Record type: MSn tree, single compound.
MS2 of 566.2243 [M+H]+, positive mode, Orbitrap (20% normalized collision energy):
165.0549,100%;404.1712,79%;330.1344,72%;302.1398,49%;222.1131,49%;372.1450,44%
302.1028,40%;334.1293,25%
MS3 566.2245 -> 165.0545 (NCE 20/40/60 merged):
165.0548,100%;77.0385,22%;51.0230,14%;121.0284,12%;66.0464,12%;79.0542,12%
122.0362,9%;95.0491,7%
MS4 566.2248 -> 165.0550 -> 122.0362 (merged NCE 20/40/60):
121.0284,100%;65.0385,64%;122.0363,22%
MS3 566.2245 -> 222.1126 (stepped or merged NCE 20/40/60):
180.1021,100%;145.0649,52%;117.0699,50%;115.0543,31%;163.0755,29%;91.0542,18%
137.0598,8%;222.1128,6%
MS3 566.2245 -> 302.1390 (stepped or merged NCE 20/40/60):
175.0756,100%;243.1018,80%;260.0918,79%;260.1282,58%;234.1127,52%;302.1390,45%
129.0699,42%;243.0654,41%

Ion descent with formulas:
C27H36NO12+ -(C18H27NO9)-> C9H9O3+ -(C2H3O)-> C7H6O2+
C27H36NO12+ -(C15H20O9)-> C12H16NO3+
C27H36NO12+ -(C10H16O8)-> C17H20NO4+
1. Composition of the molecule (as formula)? C27H35NO12
2. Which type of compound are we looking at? Prenol lipids / Terpene glycosides
3. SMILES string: C=CC1C(OC2OC(CO)C(O)C(O)C2O)OC=C(C(=O)OC)C1CC1c2cc(O)c(O)cc2CCN1C(C)=O
4. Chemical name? Ipecoside
